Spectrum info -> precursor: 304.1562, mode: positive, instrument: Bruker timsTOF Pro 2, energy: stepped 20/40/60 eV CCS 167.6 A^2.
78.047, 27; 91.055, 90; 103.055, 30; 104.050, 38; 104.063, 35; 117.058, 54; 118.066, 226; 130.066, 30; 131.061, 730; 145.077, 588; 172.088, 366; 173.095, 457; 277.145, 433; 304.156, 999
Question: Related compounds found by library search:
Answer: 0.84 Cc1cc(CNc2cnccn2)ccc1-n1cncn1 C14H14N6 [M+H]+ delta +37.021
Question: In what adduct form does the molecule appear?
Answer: [M+H]+
Question: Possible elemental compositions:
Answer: C18H17N5 (+1.7 ppm), C10H18F5N5 (+2.3 ppm), C17H21NO4 (+6.2 ppm), C15H23F2NOS (+6.9 ppm), C13H23FN3O2P (-7.5 ppm); 22 CHNOPSFCl formulas within 10 ppm
Question: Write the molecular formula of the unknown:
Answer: C18H17N5
Question: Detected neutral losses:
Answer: CHN (hydrogen cyanide) to 277.145
Question: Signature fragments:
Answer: 91.055 = benzyl/tropylium
Question: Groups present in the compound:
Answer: aniline nitrogen, nitrile, benzene ring
Question: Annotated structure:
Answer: Cc1cc(CNc2ccc(CC#N)cc2)ccc1-n1cncn1
Question: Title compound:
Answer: 2-[4-({[3-methyl-4-(1H-1,2,4-triazol-1-yl)phenyl]methyl}amino)phenyl]acetonitrile
